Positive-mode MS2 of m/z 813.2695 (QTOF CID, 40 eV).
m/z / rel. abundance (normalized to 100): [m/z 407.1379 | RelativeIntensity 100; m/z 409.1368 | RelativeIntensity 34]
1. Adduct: [2M+H]+
2. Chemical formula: C21H19ClN6O
3. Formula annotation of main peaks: 407.1379 C21H20ClN6O+
